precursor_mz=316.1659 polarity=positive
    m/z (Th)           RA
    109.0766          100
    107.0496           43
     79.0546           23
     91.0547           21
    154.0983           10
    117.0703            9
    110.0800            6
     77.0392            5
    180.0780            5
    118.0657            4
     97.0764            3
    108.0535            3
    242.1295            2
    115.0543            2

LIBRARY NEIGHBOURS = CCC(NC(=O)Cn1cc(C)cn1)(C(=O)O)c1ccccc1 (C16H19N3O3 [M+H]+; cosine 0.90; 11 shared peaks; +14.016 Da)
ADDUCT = [M+H]+
FORMULA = C17H21N3O3
PRECURSOR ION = C17H22N3O3+
FRAGMENTS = 154.0983 C7H12N3O+, 117.0703 C9H9+, 109.0766 C6H9N2+, 91.0547 C7H7+, 79.0546 C6H7+
GROUPS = carboxylic acid, amide, benzene ring, pyrazole
SMILES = Cc1cc(C)n(CC(=O)NC(c2ccccc2)C(C)C(=O)O)n1
INSTRUMENT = Bruker timsTOF Pro 2
COLLISION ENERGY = 40 eV
CCS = 178.8
